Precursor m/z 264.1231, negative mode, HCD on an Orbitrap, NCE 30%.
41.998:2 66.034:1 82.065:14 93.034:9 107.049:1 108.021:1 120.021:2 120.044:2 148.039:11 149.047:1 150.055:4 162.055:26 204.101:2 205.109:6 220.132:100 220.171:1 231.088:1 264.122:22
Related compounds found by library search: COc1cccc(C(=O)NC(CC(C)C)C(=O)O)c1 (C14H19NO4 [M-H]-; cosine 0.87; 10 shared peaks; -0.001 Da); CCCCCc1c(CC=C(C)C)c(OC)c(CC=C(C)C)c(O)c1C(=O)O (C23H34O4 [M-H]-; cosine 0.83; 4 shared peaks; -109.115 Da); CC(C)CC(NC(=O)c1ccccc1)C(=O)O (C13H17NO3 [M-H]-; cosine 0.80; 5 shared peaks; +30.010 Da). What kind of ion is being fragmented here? [M-H]-. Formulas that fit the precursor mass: C7H16FN7O3 (+1.9 ppm), C12H21F2NOS (-3.1 ppm), C14H19NO4 (-3.9 ppm); 6 CHNOPSFCl formulas within 5 ppm. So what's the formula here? C14H19NO4. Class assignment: Organic acids and derivatives > Carboxylic acids and derivatives > Amino acids, peptides, and analogues. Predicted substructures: carboxylic acid; amide; methoxy; benzene ring. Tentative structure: CC(C)CC(NC(=O)c1ccc(OC)cc1)C(=O)O.
